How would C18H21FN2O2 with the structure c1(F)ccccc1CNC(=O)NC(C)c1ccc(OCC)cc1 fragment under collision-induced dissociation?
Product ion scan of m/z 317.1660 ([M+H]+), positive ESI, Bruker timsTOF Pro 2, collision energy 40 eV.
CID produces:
77.0388:4[C6H5+] 91.0545:7[C7H7+] 93.0699:9[C7H9+] 103.0545:8[C8H7+] 109.0458:3[C7H6F+] 121.0655:100 149.0968:42
Ion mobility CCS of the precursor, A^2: 174.7
